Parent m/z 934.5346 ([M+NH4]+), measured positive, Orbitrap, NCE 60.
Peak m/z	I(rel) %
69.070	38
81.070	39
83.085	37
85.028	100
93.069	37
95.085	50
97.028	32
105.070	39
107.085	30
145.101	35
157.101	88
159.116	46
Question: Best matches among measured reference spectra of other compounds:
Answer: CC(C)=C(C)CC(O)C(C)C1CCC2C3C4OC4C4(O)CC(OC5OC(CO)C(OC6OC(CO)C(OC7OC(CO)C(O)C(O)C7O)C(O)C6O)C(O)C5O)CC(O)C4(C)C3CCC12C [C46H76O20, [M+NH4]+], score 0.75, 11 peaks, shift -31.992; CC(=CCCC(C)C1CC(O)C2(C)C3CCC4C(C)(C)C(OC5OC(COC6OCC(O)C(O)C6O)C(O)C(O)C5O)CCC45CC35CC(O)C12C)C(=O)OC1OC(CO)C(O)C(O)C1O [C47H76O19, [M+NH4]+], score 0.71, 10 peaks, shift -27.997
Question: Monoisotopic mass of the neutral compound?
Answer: 916.5032
Question: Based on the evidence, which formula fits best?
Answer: C46H76O18
Question: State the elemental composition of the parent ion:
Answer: C46H80NO18+
Question: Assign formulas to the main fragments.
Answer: 85.028 C4H5O2+, 81.070 C6H9+, 69.070 C5H9+
Question: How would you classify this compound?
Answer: Steroidal glycosides
Question: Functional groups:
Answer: alcohol; glycoside; steroid-type tetracycle
Question: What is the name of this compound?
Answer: challenge-130
Question: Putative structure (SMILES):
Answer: C12=CCC3C4CCC(C(C)C(CC(C)=C(C)C)OC5OC(CO)C(O)C(O)C5O)C4(C)CCC3C1(C)C(O)CC(OC1OC(COC3OC(CO)C(O)C(O)C3O)C(O)C(O)C1O)C2
